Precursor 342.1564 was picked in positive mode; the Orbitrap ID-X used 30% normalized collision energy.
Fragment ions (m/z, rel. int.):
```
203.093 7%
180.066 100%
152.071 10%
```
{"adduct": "[M+H]+", "neutral_mass": "341.1488", "formula": "C17H19N5O3", "smiles": "COc1cn(CC(=O)NCCc2nnc3ccccn23)c(C)cc1=O"}
